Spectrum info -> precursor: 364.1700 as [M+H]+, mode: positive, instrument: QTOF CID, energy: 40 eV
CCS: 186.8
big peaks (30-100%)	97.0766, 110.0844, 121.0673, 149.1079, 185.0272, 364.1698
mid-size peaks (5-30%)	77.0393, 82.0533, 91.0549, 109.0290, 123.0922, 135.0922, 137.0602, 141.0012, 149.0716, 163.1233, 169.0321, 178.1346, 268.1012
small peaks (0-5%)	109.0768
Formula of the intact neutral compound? C18H25N3O3S. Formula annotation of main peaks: 268.1012 C13H18NO3S+, 185.0272 C8H9O3S+, 163.1233 C10H15N2+, 149.1079 C9H13N2+, 135.0922 C8H11N2+, 123.0922 C7H11N2+, 110.0844 C6H10N2+, 97.0766 C5H9N2+. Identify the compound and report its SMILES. CCOc1ccc(S(=O)(=O)N2CCCCC2c2nccn2CC)cc1.
